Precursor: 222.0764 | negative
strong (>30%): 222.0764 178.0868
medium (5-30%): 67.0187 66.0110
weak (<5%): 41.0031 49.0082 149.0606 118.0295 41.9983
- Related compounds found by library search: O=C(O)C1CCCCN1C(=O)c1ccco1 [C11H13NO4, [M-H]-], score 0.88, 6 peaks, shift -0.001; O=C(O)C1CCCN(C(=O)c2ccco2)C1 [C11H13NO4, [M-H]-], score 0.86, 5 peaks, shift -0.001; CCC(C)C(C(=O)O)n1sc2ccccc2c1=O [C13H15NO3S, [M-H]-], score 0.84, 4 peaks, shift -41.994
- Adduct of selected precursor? [M-H]-
- Formula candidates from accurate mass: C6H14ClN5O2 (+0.3 ppm), C9H15F2NOS (-2.5 ppm), C12H14FNS (+2.6 ppm), C11H13NO4 (-3.5 ppm)
- Empirical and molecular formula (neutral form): C11H13NO4
- Fragment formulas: 178.0868 C10H12NO2-, 67.0187 C4H3O-, 66.0110 C4H2O-
- Molecular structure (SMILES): O=C(O)C1CCN(C(=O)c2ccco2)CC1
- MS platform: Orbitrap ID-X
- Energy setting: stepped or merged NCE 20/30/60
